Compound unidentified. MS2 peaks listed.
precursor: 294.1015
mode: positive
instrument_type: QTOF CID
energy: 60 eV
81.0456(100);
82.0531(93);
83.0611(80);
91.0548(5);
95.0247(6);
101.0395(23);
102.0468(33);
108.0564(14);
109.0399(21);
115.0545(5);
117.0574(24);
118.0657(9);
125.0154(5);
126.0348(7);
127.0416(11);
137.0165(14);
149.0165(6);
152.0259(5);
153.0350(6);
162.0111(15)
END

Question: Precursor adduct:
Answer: [M+H]+
Question: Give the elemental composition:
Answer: C14H16ClN3O2
Question: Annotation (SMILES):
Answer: COC(CNC(=O)c1cncn1C)c1ccc(Cl)cc1
